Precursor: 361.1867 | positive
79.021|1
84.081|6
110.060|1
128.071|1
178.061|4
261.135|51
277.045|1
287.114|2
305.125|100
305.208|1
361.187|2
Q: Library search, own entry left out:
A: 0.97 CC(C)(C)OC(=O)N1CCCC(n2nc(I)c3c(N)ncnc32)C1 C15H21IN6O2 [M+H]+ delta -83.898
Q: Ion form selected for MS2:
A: [M+H]+
Q: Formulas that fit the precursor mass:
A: C18H24N4O4 (-0.9 ppm), C17H32Cl2F2O (-1.1 ppm), C15H25FN4O5 (-4.1 ppm), C19H20N8 (-4.6 ppm); 31 CHNOPSFCl formulas within 5 ppm
Q: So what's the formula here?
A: C18H24N4O4
Q: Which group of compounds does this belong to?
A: Organoheterocyclic compounds > Piperidines > Piperidinecarboxylic acids and derivatives
Q: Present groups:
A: carbamate; pyridine; piperidine
Q: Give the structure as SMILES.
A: CC(C)(C)OC(=O)N1CCC(OCc2nc(-c3ccncc3)no2)CC1
Q: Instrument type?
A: Orbitrap ID-X
Q: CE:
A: NCE 15
